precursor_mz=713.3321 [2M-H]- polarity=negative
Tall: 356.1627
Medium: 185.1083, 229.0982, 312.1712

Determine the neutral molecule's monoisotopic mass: 357.1689. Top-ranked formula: C19H23N3O4. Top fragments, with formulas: 356.1627 C19H22N3O4-, 312.1712 C18H22N3O2-, 185.1083 C12H13N2-. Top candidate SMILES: Cc1ccc(C)c(-n2ncc(C(=O)N3CCOC(CC(=O)O)C3)c2C)c1. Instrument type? Bruker timsTOF Pro 2. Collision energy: 20/40/60 eV combined. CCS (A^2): 259.4.
